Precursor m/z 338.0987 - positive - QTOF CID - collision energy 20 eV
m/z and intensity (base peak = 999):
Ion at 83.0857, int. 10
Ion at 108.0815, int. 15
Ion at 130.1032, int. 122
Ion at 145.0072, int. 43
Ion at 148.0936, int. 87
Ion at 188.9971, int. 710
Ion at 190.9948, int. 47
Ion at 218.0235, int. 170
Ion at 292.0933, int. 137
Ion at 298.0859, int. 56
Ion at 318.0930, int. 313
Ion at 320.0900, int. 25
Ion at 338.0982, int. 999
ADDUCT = [M+H]+
NEUTRAL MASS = 337.0908
PRECURSOR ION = C12H18F2N3O4S+
FRAGMENTS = 318.0930 C12H17FN3O4S+, 292.0933 C11H16F2N3O2S+, 218.0235 C6H8N3O4S+, 188.9971 C5H5N2O4S+, 130.1032 C7H13FN+
NEUTRAL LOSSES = FH (hydrogen fluoride) to 318.0930, CH2O2 (formic acid (or H2O + CO)) to 292.0933
FORMULA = C12H17F2N3O4S
RDBE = 5
GROUPS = carboxylic acid, sulfonamide, piperidine, pyrazole
SMILES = C1C(C)C(F)(F)C(C)CN1S(=O)(=O)c1cnn(CC(=O)O)c1
NAME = 2-{4-[(4,4-difluoro-3,5-dimethylpiperidin-1-yl)sulfonyl]-1H-pyrazol-1-yl}acetic acid
